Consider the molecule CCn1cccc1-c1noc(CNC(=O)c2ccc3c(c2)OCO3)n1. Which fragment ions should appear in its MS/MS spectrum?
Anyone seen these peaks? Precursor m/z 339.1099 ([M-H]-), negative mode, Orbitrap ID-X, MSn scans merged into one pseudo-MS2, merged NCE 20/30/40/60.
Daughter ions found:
41.9982 / 100;
65.0032 / 7;
91.0189 / 7;
93.0347 / 2;
116.0143 / 3;
118.0299 / 3;
120.0455 / 3;
121.0295 / 3;
146.0247 / 5;
147.0326 / 9;
148.0403 / 59;
164.0351 / 41;
175.0277 / 3;
176.0351 / 38;
192.0296 / 4;
219.0411 / 58;
339.1116 / 14
